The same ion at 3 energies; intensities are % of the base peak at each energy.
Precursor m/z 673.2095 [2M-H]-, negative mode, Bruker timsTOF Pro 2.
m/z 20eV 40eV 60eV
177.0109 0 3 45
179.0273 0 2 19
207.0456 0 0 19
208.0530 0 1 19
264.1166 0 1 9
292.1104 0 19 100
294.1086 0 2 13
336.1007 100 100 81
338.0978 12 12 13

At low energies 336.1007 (C17H19ClNO4-) dominates the spectrum; 292.1104 (C16H19ClNO2-) does so at high energies.
- Major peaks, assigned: 336.1007 C17H19ClNO4-; 292.1104 C16H19ClNO2-; 208.0530 C11H11ClNO-; 179.0273 C10H8ClO-; 177.0109 C10H6ClO-
- What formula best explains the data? C17H20ClNO4
- Identify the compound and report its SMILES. O=C(O)CN(C(=O)C1CC1c1cccc(Cl)c1)C1CCOCC1
- Identified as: 2-{1-[2-(3-chlorophenyl)cyclopropyl]-N-(oxan-4-yl)formamido}acetic acid
